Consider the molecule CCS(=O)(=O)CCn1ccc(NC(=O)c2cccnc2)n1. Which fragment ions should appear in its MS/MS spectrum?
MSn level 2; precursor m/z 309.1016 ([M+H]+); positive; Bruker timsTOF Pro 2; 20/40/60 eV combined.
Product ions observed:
309.103 100 C13H17N4O3S+
291.092 40 C13H15N4O2S+
187.062 28 C9H7N4O+
106.029 26 C6H4NO+
170.059 14
197.083 11 C11H9N4+
78.034 10 C5H4N+
189.078 10 C9H9N4O+
